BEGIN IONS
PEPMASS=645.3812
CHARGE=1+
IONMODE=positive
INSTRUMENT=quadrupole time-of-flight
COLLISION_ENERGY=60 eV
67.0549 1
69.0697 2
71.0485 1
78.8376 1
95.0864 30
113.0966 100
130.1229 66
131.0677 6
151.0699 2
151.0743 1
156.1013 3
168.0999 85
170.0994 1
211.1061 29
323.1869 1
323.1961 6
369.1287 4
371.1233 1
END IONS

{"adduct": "[2M+H]+", "formula": "C15H25F3N2O2", "smiles": "O=C(NC1CCCC(C(F)(F)F)C1)NC(C)C1CCOCC1"}
